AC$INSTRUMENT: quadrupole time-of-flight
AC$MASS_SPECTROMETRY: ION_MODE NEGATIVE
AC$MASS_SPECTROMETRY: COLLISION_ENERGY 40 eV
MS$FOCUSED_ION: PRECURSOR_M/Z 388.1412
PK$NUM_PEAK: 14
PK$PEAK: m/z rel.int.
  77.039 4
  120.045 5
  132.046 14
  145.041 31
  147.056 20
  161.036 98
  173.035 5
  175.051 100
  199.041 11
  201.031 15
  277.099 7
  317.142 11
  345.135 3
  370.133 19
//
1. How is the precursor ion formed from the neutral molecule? [M-H]-
2. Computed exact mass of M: 389.1488
3. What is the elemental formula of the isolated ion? C21H18N5O3-
4. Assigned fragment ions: 175.051 C9H7N2O2-; 161.036 C8H5N2O2-; 145.041 C8H5N2O-
5. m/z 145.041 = C8H5N2O-
6. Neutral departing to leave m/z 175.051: C12H11N3O
7. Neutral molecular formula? C21H19N5O3
8. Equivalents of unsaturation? 15
9. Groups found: amide; benzene ring; imidazole; pyrimidine
10. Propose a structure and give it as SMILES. O=C(Cn1c(=O)[nH]c(=O)c2ccccc21)NCc1ccc(Cn2ccnc2)cc1
